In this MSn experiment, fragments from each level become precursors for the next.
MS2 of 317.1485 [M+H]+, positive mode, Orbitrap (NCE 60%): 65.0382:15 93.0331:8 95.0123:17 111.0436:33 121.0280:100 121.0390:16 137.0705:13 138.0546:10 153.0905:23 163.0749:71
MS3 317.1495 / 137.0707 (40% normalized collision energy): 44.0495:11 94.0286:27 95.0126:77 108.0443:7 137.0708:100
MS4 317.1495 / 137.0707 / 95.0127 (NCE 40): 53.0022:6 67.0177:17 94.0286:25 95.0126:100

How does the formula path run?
C17H21N2O4+, minus C10H12O3 gives C7H9N2O+
FORMULA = C17H20N2O4
SMILES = O=C(NCCNC(=O)c1ccco1)c1cccc(OCCC)c1
